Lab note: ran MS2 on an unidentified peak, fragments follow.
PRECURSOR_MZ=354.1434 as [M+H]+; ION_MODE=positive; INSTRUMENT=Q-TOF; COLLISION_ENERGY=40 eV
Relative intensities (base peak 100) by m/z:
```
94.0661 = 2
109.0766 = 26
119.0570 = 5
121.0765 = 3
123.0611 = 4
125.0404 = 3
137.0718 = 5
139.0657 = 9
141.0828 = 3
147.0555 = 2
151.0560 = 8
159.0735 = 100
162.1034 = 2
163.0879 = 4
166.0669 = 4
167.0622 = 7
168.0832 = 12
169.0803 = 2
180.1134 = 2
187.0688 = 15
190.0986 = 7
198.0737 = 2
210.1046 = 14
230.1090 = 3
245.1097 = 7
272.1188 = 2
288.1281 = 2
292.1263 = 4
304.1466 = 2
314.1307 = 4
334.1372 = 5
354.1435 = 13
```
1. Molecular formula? C17H18F3N3O2
2. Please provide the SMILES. Cc1nn(C(F)F)c(C)c1CC(=O)N1CCOc2cccc(F)c2C1
